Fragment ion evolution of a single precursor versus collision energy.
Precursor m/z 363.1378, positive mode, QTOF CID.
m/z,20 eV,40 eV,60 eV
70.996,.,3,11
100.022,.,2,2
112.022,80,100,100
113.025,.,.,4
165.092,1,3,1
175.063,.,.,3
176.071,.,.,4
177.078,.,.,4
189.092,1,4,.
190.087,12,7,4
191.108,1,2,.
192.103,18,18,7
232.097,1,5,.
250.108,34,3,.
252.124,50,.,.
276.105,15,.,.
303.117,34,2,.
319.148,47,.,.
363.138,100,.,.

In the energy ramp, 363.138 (C18H23N2O4S+) starts as the base peak and 112.022 (C5H6NS+) ends as it.
1. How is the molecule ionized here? [M+H]+
2. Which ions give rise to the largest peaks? 319.148 C17H23N2O2S+, 303.117 C16H19N2O2S+, 276.105 C15H18NO2S+, 252.124 C13H18NO4+, 250.108 C13H16NO4+, 192.103 C11H14NO2+, 190.087 C11H12NO2+, 112.022 C5H6NS+
3. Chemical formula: C18H22N2O4S
4. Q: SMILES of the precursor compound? COc1cc2c(cc1OC)C(CC(=O)O)N(Cc1cnc(C)s1)CC2
